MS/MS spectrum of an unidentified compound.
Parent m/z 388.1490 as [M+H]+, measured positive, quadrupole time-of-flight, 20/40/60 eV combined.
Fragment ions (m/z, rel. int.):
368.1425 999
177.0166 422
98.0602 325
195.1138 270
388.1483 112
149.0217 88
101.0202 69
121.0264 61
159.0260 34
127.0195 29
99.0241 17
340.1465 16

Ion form [M+H]+; neutral M computed as 388.1490 - 1.0073 = 387.1417.
Taking C17H20F3N3O4 from the 109 candidates at 10 ppm (+2.9 ppm error, RDBE 8).
Main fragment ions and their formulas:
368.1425 C17H20F2N3O4+, loss of hydrogen fluoride (FH)
177.0166 C7H4F3O2+, loss of C10H17N3O2
149.0217 C6H4F3O+, loss of C11H17N3O3
121.0264 C5H4F3+, loss of C12H17N3O4
101.0202 C5H3F2+, loss of C12H18FN3O4
98.0602 C5H8NO+, loss of C12H13F3N2O3
Explained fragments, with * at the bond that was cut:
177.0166 *C(=O)c1cc(C)oc1C(F)(F)F
149.0217 *c1cc(C)oc1C(F)(F)F
98.0602 *C(=O)N1CCCC1
Here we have 1-{4-[5-methyl-2-(trifluoromethyl)furan-3-carbonyl]piperazin-1-yl}-2-(pyrrolidin-1-yl)ethane-1,2-dione, C17H20F3N3O4, whose SMILES is Cc1cc(C(=O)N2CCN(C(=O)C(=O)N3CCCC3)CC2)c(C(F)(F)F)o1.
